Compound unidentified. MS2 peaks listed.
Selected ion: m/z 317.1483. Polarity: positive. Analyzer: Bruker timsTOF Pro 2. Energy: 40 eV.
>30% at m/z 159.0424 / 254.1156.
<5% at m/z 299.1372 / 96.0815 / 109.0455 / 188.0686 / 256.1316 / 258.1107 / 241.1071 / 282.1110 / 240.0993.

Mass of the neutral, [M+H]+ basis: 317.1483 - 1.0073 = 316.1410 Da
Got 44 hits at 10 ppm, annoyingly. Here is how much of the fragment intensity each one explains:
C12H20F4N2O3 +0.1 ppm, 98%
C10H17FN8O3 +0.8 ppm, 99%
C15H19F3N2O2 +3.7 ppm, 99%
C17H20N2O4 -4.1 ppm, 98%
C13H16N8O2 +4.4 ppm, 98%
Peak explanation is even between C15H19F3N2O2 and C10H17FN8O3. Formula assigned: C15H19F3N2O2 (+3.7 ppm, RDBE 6).
Taking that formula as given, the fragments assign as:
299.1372 C15H18F3N2O+, loss of water (H2O)
254.1156 C14H15F3N+, loss of CH5NO2
159.0424 C8H6F3+, loss of C7H14N2O2
Substructures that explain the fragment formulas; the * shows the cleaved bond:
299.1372 *C1(CC(N)=O)CCCN(Cc2cccc(C(F)(F)F)c2)C1
254.1156 *CC1(*)CCCN(Cc2cccc(C(F)(F)F)c2)C1
159.0424 *Cc1cccc(C(F)(F)F)c1
Hit: 2-(3-hydroxy-1-{[3-(trifluoromethyl)phenyl]methyl}piperidin-3-yl)acetamide, C15H19F3N2O2, NC(=O)CC1(O)CCCN(Cc2cccc(C(F)(F)F)c2)C1
Chiral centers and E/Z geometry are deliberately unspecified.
